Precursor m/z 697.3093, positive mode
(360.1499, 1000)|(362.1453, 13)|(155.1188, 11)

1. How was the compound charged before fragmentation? [2M+Na]+
2. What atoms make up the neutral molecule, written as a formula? C17H21F2N3O2
3. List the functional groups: lactam; urea; benzene ring; aryl fluoride
4. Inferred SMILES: O=C(NCCc1cc(F)ccc1F)NCC1CC(=O)N(C2CC2)C1
5. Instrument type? Bruker timsTOF Pro 2
6. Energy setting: 40 eV
7. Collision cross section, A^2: 248.7
